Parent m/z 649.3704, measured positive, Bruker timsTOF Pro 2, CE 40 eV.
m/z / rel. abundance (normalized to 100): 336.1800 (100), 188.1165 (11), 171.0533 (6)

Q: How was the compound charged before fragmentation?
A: [2M+Na]+
Q: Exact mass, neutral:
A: 313.1903
Q: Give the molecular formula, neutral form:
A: C17H23N5O
Q: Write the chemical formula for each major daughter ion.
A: 336.1800 C17H23N5NaO+, 188.1165 C9H15N3Na+, 171.0533 C8H8N2NaO+
Q: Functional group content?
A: urea; pyridine; piperidine; pyrazole
Q: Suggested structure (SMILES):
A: Cc1cnn(C2CCN(C(=O)NCCc3ccccn3)CC2)c1
